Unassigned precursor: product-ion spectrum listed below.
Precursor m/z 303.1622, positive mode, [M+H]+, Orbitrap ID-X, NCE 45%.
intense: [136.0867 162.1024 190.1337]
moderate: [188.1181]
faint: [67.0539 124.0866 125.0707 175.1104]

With [M+H]+ as the ion type, we get M = 303.1622 - 1.0073 = 302.1549.
Of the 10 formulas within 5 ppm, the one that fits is C16H19FN4O (+2.1 ppm, RDBE 9).
Sub-formulas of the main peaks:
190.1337 C11H16N3+, loss of C5H4FNO
188.1181 C11H14N3+, loss of C5H6FNO
162.1024 C9H12N3+, loss of C7H8FNO
136.0867 C7H10N3+, loss of C9H10FNO
124.0866 C6H10N3+, loss of C10H10FNO
Verdict: Cc1cc(C)nc(N2CCC(COc3ccc(F)cn3)C2)n1 (formula C16H19FN4O).
